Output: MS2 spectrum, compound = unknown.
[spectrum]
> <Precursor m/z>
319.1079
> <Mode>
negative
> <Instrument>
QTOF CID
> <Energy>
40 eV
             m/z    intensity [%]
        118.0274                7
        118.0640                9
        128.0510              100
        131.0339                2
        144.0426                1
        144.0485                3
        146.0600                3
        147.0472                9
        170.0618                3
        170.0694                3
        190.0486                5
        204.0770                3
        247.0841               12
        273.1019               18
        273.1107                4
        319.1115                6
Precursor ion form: [M-H]-. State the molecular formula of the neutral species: C19H16N2O3. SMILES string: O=C(O)CCc1ccc(NC(=O)c2ccc3ncccc3c2)cc1.
